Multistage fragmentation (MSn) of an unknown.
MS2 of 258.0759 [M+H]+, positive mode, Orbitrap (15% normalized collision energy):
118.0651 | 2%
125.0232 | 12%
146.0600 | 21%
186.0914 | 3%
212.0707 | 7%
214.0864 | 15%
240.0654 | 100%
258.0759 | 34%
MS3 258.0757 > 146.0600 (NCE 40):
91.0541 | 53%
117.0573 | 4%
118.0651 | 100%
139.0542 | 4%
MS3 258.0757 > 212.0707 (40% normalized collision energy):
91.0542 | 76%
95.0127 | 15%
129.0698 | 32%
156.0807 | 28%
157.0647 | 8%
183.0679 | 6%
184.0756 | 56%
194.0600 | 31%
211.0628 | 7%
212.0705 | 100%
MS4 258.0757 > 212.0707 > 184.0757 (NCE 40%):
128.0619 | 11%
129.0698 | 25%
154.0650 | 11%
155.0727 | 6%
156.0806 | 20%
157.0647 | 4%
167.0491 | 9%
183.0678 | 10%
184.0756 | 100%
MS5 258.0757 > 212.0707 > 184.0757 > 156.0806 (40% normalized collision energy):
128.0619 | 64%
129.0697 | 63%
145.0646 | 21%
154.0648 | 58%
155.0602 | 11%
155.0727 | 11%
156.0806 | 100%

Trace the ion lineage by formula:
C14H12NO4+ -(C5H4O3)-> C9H8NO+
C14H12NO4+ -(CH2O2)-> C13H10NO2+ -(CO)-> C12H10NO+ -(CO)-> C11H10N+
Q: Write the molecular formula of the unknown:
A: C14H11NO4
Q: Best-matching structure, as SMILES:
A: O=C(O)c1occc1CN1C(=O)Cc2ccccc21
Q: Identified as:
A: 3-[(2-oxo-2,3-dihydro-1H-indol-1-yl)methyl]furan-2-carboxylic acid
